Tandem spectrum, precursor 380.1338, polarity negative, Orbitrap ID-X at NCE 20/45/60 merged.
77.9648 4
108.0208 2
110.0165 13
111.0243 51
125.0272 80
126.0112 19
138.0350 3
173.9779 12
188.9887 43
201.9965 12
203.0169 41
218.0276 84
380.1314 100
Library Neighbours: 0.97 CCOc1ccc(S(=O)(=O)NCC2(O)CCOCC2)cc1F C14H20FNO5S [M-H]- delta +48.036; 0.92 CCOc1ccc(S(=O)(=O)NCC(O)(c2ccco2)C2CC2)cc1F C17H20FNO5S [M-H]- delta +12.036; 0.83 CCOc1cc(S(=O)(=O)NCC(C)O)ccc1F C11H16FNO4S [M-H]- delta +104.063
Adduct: [M-H]-
Formula: C19H24FNO4S
Smiles: CCOc1ccc(S(=O)(=O)NCC(C)(O)CCc2ccccc2)cc1F
